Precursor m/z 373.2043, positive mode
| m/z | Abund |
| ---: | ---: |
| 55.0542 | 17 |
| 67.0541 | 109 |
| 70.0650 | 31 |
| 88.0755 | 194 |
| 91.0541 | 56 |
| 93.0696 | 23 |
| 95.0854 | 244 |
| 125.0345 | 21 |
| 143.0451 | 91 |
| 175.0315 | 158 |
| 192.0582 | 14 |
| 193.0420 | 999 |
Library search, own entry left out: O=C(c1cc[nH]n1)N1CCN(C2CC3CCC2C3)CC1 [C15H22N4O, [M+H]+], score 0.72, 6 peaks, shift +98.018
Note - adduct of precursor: [M+H]+
Possible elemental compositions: C11H28N6O8 (+0.4 ppm), C22H29ClN2O (+0.5 ppm), C17H26F2N4O3 (-0.7 ppm), C12H27ClF2N8O (+1.6 ppm), C10H23F3N10O2 (+3.4 ppm); 31 CHNOPSFCl formulas within 5 ppm
Which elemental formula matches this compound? C17H26F2N4O3
Assign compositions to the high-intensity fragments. 175.0315 C6H5F2N2O2+, 95.0854 C7H11+, 91.0541 C7H7+, 88.0755 C4H10NO+, 70.0650 C4H8N+, 67.0541 C5H7+
Groups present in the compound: amide; tertiary amine; morpholine; pyrazole
Identify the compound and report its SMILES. Cn1nc(C(=O)NCC2(N3CCOCC3)CCCCC2)cc1OC(F)F
Instrument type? Orbitrap ID-X
Which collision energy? NCE 60
